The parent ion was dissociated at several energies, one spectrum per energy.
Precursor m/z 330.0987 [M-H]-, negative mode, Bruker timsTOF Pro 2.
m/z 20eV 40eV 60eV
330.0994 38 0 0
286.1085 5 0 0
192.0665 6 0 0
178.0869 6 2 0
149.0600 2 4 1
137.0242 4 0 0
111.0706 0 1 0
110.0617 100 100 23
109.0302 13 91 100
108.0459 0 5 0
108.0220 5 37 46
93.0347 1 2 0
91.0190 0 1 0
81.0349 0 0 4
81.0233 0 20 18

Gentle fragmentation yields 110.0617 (C6H8NO-) as the main ion, while stronger fragmentation makes 109.0302 (C6H5O2-) the main ion.
Fragments	110.0617 C6H8NO-, 109.0302 C6H5O2-, 108.0220 C6H4O2-, 81.0233 C4H3NO-
Formula	C17H17NO6
Name	2-methyl-5-{[(3-methyl-2,3-dihydro-1,4-benzodioxin-2-yl)formamido]methyl}furan-3-carboxylic acid
Smiles	Cc1oc(CNC(=O)C2Oc3ccccc3OC2C)cc1C(=O)O
